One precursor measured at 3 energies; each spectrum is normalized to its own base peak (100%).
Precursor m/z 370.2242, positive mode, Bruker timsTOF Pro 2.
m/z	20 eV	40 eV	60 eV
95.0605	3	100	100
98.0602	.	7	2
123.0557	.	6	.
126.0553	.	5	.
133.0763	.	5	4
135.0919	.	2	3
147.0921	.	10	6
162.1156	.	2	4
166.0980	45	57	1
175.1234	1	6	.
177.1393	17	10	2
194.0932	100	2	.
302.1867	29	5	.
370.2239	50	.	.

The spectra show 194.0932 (C9H12N3O2+) as the strongest signal at low energy, with 95.0605 (C5H7N2+) taking its place at high energy.
- Fragmented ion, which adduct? [M+H]+
- Assigned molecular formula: C20H27N5O2
- Connectivity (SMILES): CC1CN(C)c2ccccc2N(C(=O)CN(C)C(=O)C(C)n2cccn2)C1
